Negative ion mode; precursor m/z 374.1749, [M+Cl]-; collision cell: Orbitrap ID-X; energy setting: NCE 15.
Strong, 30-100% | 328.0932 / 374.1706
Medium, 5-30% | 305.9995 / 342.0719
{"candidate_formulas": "C19H25N5O (-1.2 ppm), C11H27ClFN9 (-2.1 ppm), C14H25F4N5 (+2.6 ppm); 10 CHNOPSFCl formulas within 5 ppm", "formula": "C19H25N5O"}
